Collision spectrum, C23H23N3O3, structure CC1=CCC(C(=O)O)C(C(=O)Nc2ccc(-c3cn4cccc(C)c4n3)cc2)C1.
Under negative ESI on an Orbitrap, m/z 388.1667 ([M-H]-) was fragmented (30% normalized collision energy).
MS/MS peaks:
BIG PEAKS (> 30 %): 222.102 165.054 | MID-SIZE PEAKS (5–30 %): 344.175 121.065 | SMALL PEAKS (≤ 5 %): 370.154 147.044 137.060
